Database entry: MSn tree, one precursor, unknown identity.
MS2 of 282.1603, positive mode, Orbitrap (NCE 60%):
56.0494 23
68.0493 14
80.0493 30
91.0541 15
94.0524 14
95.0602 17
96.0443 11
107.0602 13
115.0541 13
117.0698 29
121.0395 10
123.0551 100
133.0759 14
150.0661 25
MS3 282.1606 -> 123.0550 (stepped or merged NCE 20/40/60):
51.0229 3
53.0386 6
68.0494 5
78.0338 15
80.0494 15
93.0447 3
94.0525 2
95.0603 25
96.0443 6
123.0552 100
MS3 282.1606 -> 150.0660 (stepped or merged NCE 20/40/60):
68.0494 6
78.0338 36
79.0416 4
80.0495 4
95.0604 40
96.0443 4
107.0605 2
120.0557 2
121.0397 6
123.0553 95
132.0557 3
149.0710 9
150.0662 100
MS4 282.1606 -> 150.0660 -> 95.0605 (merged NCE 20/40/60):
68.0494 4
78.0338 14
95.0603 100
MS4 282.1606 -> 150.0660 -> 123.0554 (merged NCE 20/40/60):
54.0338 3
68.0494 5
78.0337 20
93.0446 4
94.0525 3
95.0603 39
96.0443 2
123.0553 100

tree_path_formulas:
C17H20N3O+ -(C11H13N)-> C6H7N2O+
C17H20N3O+ -(C10H12)-> C7H8N3O+ -(C2HNO)-> C5H7N2+
C17H20N3O+ -(C10H12)-> C7H8N3O+ -(CHN)-> C6H7N2O+
How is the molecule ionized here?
[M+H]+
Suggest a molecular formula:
C17H19N3O
Write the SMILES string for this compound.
N1(c2ccncc2C(N)=O)CCC(c2ccccc2)CC1
